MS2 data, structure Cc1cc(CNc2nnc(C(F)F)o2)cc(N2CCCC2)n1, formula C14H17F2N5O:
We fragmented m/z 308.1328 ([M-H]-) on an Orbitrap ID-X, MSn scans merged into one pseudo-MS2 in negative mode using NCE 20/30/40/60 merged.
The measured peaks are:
133.0089	100%
308.1330	29%
84.9968	15%
57.0018	14%
268.1203	12%
215.1301	9%
41.9983	7%
288.1266	6%
